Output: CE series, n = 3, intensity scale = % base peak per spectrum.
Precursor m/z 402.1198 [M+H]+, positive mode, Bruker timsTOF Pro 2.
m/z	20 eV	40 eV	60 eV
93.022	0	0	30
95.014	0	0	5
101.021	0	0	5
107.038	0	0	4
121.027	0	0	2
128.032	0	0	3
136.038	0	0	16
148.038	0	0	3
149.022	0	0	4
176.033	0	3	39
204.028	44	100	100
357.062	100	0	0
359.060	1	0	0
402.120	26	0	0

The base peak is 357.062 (C16H13ClF3N2O2+) when the collision energy is low and 204.028 (C8H5F3NO2+) when it is high.
- Formula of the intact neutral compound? C18H19ClF3N3O2
- Structure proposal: CN(C)C(CNC(=O)c1ccc(OCC(F)(F)F)nc1)c1ccccc1Cl
- Substance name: N-[2-(2-chlorophenyl)-2-(dimethylamino)ethyl]-6-(2,2,2-trifluoroethoxy)pyridine-3-carboxamide
